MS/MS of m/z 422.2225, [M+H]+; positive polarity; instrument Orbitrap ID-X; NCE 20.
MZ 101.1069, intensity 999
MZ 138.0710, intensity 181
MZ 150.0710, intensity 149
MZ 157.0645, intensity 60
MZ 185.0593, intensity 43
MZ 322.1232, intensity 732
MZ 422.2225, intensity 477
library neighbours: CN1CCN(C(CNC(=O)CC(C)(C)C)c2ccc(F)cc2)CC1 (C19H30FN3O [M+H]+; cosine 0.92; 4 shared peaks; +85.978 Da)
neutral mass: 421.2166
formula: C25H28FN3O2
smiles: CN1CCN(C(CNC(=O)COc2ccc3ccccc3c2)c2ccc(F)cc2)CC1
